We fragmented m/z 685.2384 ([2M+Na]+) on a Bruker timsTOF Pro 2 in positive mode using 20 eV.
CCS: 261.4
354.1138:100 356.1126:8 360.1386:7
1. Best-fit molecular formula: C18H21NO3S
2. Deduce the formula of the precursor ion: C36H42N2NaO6S2+
3. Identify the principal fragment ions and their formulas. 354.1138 C18H21NNaO3S+
